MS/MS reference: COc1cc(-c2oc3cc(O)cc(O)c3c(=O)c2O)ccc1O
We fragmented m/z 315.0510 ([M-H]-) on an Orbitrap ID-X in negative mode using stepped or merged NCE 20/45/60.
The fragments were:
mz,intensity
315.0497,100
300.0263,41
151.0032,18
107.0134,11
63.0236,10
83.0134,6
65.0028,6
164.0110,5
148.0162,5
108.0212,4
163.0031,4
271.0236,4
